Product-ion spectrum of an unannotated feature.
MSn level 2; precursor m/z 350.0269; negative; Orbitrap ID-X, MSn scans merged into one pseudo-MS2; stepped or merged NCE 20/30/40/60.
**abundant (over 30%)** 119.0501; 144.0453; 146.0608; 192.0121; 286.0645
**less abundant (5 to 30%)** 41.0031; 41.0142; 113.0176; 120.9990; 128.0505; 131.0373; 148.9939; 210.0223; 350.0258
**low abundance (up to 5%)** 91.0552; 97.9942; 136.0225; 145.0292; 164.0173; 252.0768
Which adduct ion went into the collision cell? [M-H]-. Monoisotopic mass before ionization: 351.0347. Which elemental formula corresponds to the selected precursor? C14H12N3O4S2-. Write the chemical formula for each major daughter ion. 286.0645 C14H12N3O2S-, 210.0223 C9H8NO3S-, 148.9939 C7H3NOS-, 146.0608 C9H8NO-, 144.0453 C9H6NO-, 119.0501 C8H7O-, 113.0176 C4H5N2S-, 41.0031 C2HO-. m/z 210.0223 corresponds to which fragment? C9H8NO3S-. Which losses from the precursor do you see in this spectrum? O2S (sulfur dioxide) to 286.0645. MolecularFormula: C14H13N3O4S2. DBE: 10. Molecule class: Organoheterocyclic compounds / Benzothiazines. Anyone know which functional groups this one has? amide, sulfonamide, benzene ring, thiazole. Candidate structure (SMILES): Cc1cnc(NC(=O)C2=C(O)c3ccccc3S(=O)(=O)N2C)s1. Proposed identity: meloxicam.
